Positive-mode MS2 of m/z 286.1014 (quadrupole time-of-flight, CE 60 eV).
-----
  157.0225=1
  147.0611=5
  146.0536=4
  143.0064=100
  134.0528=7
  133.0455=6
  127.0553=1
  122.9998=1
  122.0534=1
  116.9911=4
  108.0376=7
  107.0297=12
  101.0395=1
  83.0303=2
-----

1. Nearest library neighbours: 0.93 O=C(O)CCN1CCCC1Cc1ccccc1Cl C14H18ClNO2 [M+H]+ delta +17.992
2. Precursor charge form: [M+H]+
3. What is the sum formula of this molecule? C14H17ClFNO2
4. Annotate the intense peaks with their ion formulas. 143.0064 C7H5ClF+; 134.0528 C9H7F+; 133.0455 C9H6F+; 108.0376 C7H5F+; 107.0297 C7H4F+
5. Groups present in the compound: carboxylic acid, tertiary amine, benzene ring, pyrrolidine, aryl fluoride, aryl chloride
6. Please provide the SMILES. C(CN1CCCC1Cc1c(F)cccc1Cl)C(=O)O
